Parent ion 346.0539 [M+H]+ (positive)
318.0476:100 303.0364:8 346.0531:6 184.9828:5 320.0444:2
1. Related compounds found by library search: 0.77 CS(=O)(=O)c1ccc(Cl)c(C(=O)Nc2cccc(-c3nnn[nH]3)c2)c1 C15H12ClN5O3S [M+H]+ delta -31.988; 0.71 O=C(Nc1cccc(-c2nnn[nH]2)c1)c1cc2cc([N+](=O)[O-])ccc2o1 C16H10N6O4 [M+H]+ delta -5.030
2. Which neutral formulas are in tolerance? C10H7ClF3N9 (+0.3 ppm), C10H12FN7O2S2 (-3.4 ppm), C9H11ClF3N5O4 (+4.2 ppm), C11H18Cl2FN3O2S (-4.2 ppm), C15H12ClN5OS (+4.4 ppm); 105 CHNOPSFCl formulas within 10 ppm
3. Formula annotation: C15H12ClN5OS
4. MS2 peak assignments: 184.9828 C8H6ClOS+
5. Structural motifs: amide, thioether, benzene ring, aryl chloride
6. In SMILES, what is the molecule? CSc1ccc(Cl)c(C(=O)Nc2ccc(-c3nnn[nH]3)cc2)c1
7. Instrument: Bruker timsTOF Pro 2
8. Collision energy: 20 eV
